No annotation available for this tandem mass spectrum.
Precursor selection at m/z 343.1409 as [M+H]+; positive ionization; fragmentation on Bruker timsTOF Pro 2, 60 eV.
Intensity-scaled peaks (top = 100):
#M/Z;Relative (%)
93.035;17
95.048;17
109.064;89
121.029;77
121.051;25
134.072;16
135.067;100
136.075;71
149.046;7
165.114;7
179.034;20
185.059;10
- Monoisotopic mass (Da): 342.1328
- formula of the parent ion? C17H19N4O4+
- Loss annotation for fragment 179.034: C8H12N4
- Give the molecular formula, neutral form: C17H18N4O4
- Compound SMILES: O=C(O)COc1ccc(C(=O)Nc2cncnc2N2CCCC2)cc1
